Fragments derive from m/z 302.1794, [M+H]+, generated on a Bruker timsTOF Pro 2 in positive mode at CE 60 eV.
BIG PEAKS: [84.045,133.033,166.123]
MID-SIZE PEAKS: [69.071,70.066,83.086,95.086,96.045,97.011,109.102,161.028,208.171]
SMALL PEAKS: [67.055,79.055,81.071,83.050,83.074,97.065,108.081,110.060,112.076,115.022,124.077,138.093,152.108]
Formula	C15H27NO3S
Smiles	CCC(C)(C)C1CCCN1C(=O)CC1CCS(=O)(=O)C1
